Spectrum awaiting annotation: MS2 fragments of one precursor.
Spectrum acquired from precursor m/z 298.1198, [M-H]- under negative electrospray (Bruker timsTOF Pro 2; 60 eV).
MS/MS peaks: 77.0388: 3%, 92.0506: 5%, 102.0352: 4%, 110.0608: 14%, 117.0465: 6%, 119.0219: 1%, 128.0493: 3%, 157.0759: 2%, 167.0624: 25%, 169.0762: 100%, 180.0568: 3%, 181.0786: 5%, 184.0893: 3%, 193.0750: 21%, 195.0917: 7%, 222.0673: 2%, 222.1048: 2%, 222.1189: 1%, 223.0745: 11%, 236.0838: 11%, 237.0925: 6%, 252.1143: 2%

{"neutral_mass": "299.1270", "precursor_ion": "C16H16N3O3-", "fragments": "236.0838 C14H10N3O-; 181.0786 C12H9N2-; 180.0568 C11H6N3-; 169.0762 C11H9N2-; 167.0624 C11H7N2-", "formula": "C16H17N3O3", "rdbe": "10", "groups": "carboxylic acid; amide; benzene ring; pyrimidine", "smiles": "Cc1nc(-c2ccccc2)ncc1C(=O)N(C)C(C)C(=O)O", "name": "2-[N-methyl-1-(4-methyl-2-phenylpyrimidin-5-yl)formamido]propanoic acid"}
